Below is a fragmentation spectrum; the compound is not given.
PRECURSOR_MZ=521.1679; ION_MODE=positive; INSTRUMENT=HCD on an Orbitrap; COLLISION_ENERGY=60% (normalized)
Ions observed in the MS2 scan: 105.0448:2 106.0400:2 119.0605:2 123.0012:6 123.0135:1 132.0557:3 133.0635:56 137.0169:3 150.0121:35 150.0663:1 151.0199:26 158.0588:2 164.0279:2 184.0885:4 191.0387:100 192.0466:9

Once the [M+H]+ adduct is accounted for, M = 521.1679 - 1.0073 = 520.1606 Da.
Candidates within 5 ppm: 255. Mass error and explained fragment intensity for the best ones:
C19H30ClFN8O2S2 +0.1 ppm, 100%
C25H22F2N8OS +0.2 ppm, 100%
C18H30FN8O3PS2 +0.4 ppm, 100%
C21H27F3N4O6S +0.5 ppm, 100%
C27H28N4O3S2 +0.7 ppm, 100%
Rather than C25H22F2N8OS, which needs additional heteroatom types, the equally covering C27H28N4O3S2 is selected (+0.7 ppm, RDBE 16).
My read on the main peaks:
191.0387 C8H7N4S+, loss of C19H22O3S
184.0885 C13H12O+, loss of C14H17N4O2S2
What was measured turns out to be Cc1cc(OCc2nnc(SC3CCCC3)n2-c2cccnc2)ccc1-c1ccc(S(C)(=O)=O)cc1, i.e. C27H28N4O3S2.
